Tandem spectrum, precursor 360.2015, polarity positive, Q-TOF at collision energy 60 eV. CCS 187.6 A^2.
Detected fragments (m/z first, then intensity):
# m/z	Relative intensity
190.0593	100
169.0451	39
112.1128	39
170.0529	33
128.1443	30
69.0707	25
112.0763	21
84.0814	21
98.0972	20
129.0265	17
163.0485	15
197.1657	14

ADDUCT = [M+H]+
NEUTRAL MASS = 359.1933
FORMULA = C16H24F3N5O
FRAGMENTS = 190.0593 C7H7F3N3+; 170.0529 C7H6F2N3+; 128.1443 C8H18N+; 112.1128 C7H14N+; 69.0707 C5H9+
SMILES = CC1(C)CCCN(C(=O)NCCNc2nccc(C(F)(F)F)n2)CC1
NAME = 4,4-dimethyl-N-(2-{[4-(trifluoromethyl)pyrimidin-2-yl]amino}ethyl)azepane-1-carboxamide
